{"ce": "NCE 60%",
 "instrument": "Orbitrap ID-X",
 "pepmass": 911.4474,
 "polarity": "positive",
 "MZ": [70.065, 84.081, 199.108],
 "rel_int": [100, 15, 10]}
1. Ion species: [M+H]+
2. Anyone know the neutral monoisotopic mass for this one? 910.4396
3. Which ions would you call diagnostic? 70.065 = pyrrolinium (proline/pyrrolidine immonium)
4. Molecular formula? C39H62N10O15
5. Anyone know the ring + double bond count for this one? 14
6. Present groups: carboxylic acid; amide; alcohol; primary amine; pyrrolidine
7. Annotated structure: CC(=O)NC(CCCCN)C(=O)N1CCCC1C(=O)NC(CO)C(=O)NC(CO)C(=O)N1CCCC1C(=O)N1CCCC1C(=O)NC(CCC(=O)O)C(=O)NC(CCC(N)=O)C(=O)O
